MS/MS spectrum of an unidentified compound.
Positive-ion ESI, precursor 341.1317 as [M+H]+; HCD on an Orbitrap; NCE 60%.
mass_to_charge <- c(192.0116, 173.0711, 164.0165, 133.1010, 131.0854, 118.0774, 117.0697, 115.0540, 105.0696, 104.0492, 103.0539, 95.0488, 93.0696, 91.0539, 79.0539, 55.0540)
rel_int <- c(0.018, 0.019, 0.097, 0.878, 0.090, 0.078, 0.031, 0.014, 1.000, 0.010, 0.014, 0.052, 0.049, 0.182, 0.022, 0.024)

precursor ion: C19H21N2O2S+
diagnostic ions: 91.0539 = benzyl/tropylium
formula: C19H20N2O2S
rdbe: 11
groups: amide, thioether, benzene ring
smiles: CC(C)c1ccc(CNC(=O)CSc2nc3ccccc3o2)cc1
